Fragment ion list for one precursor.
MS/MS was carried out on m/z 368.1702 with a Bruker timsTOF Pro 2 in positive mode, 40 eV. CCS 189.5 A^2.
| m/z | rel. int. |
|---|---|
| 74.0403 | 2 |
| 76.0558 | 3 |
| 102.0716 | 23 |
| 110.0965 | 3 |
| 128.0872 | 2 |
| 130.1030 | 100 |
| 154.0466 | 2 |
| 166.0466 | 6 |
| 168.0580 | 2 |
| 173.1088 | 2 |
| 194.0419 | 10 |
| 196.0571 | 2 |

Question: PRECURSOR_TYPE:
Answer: [M+H]+
Question: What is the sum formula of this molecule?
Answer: C17H20F3N5O
Question: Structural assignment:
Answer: Cc1c(C(=O)NC2CCCN(CCF)C2)nnn1-c1ccc(F)c(F)c1
